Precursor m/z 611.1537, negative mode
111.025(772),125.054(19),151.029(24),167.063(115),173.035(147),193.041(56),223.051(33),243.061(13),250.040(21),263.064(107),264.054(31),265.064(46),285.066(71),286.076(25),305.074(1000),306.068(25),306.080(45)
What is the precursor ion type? [2M-H]-. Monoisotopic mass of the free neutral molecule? 306.0816. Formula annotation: C15H12F2N2O3. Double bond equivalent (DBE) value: 10. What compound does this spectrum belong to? N-(3-acetamido-4-fluorophenyl)-2-fluoro-4-hydroxybenzamide. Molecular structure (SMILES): CC(=O)Nc1cc(NC(=O)c2ccc(O)cc2F)ccc1F. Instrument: Bruker timsTOF Pro 2. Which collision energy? 60 eV. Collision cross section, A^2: 265.4.
